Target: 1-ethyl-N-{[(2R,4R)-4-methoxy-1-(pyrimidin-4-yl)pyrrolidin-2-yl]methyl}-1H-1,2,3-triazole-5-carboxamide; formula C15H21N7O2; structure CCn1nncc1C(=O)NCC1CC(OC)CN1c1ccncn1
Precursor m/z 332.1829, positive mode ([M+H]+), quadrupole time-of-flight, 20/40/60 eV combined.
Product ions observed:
mz=332.1835 int=100; mz=235.1197 int=38; mz=209.1405 int=18; mz=192.1140 int=44; mz=160.0876 int=21; mz=146.0720 int=6; mz=120.0565 int=21; mz=108.0562 int=6
